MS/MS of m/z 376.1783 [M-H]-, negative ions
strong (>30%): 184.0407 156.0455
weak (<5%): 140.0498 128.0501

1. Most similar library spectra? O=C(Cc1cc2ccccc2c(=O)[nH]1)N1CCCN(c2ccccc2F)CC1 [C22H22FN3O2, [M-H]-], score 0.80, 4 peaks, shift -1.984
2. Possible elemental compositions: C21H23N5O2 (+1.1 ppm), C18H24FN5O3 (-2.0 ppm), C13H27N7O4S (+2.8 ppm), C11H29F2N7OS2 (+3.4 ppm), C13H28ClN9S (-5.6 ppm); 60 CHNOPSFCl formulas within 10 ppm
3. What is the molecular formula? C21H23N5O2
4. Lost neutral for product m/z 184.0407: C10H16N4
5. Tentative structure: CN(C(=O)Cc1cc2ccccc2[nH]c1=O)C1CCCN(c2cccnn2)C1
6. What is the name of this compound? N-methyl-2-(2-oxo-1,2-dihydroquinolin-3-yl)-N-[1-(pyridazin-3-yl)piperidin-3-yl]acetamide
7. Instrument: Bruker timsTOF Pro 2
8. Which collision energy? 60 eV
9. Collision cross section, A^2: 188.8
